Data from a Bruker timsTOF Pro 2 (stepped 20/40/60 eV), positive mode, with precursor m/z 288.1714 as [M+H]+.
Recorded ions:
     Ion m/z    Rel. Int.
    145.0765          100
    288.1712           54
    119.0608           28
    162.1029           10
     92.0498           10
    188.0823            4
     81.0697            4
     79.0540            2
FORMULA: C16H21N3O2
SMILES: Cc1cccn2cc(CNC(=O)C(C)(O)C3CCC3)nc12
